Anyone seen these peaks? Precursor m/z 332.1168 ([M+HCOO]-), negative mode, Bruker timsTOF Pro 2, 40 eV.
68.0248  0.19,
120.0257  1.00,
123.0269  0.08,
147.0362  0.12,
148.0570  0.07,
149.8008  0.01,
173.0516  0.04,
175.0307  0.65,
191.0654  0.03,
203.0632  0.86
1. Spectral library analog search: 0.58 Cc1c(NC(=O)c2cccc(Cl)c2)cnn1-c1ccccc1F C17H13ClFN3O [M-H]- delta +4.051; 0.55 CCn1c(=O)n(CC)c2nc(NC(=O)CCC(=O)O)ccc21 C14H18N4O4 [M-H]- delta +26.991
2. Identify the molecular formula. C14H14FN5O
3. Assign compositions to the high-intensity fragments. 203.0632 C11H8FN2O-; 173.0516 C10H6FN2-; 148.0570 C9H7FN-; 147.0362 C8H4FN2-; 120.0257 C7H3FN-; 68.0248 C2H2N3-
4. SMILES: N#Cc1cc(F)ccc1N1CCC(O)(Cn2ccnn2)C1
